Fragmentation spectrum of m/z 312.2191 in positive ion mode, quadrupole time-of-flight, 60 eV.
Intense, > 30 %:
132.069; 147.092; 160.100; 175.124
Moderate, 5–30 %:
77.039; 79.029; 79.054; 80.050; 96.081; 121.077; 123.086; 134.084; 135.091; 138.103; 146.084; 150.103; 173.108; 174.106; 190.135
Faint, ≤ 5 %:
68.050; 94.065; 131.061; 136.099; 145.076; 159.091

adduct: [M+H]+
formula: C18H25N5
name: 2-{1-[2-(propan-2-yl)pyrimidin-4-yl]pyrrolidin-2-yl}-4,5,6,7-tetrahydro-1H-1,3-benzodiazole
smiles: CC(C)c1nccc(N2CCCC2c2nc3c([nH]2)CCCC3)n1
